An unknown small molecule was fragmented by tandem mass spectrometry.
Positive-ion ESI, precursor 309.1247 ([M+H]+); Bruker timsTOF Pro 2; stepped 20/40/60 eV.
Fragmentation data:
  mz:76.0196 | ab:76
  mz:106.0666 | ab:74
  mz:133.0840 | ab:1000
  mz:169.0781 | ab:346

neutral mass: 308.1172
precursor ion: C15H18FN2O4+
fragments: 169.0781 C8H10FN2O+
formula: C15H17FN2O4
rdbe: 8
smiles: C1(C(=O)O)CCC(C(=O)Nc2cc(NC(C)=O)ccc2F)C1
